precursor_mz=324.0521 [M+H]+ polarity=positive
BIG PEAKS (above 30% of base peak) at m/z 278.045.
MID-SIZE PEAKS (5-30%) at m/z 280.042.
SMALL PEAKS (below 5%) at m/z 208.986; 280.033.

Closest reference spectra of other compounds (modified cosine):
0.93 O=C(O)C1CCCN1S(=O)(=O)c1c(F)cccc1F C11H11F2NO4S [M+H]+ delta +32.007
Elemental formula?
C12H12F3NO4S
Major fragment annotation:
278.045 C11H11F3NO2S+
Which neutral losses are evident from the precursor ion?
CH2O2 (formic acid (or H2O + CO)) to 278.045
Structure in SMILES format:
O=C(O)C1CCCN1S(=O)(=O)c1cccc(C(F)(F)F)c1
Instrument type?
Bruker timsTOF Pro 2
Collision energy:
20 eV
CCS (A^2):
160.9
